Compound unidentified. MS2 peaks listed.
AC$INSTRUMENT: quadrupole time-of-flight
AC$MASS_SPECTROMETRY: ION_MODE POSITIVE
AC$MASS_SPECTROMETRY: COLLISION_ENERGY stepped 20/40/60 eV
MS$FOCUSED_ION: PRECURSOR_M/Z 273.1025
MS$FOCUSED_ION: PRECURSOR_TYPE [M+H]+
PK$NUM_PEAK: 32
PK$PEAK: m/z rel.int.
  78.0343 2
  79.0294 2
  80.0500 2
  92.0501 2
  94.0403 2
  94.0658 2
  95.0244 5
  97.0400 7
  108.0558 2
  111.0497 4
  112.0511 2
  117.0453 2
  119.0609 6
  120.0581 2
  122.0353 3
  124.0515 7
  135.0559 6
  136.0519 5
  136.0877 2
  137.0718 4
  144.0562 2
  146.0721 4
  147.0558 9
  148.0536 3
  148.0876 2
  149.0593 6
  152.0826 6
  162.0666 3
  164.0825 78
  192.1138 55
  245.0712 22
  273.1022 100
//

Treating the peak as [M+H]+ leaves a neutral of 273.1025 - 1.0073 = 272.0952 Da.
Formula: C10H16N4O3S, +3.4 ppm, RDBE 5 (one of 33 candidates at 10 ppm).
Proposed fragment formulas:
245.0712 C8H13N4O3S+, loss of ethylene (C2H4)
192.1138 C10H14N3O+, loss of H3NO2S
164.0825 C8H10N3O+, loss of C2H7NO2S
147.0558 C8H7N2O+, loss of C2H10N2O2S
135.0559 C7H7N2O+, loss of C3H10N2O2S
124.0515 C5H6N3O+, loss of C5H11NO2S
97.0400 C4H5N2O+, loss of C6H12N2O2S
The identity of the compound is c1cnc(N2CCC(S(N)(=O)=O)C2)c(OCC)n1, formula C10H16N4O3S.
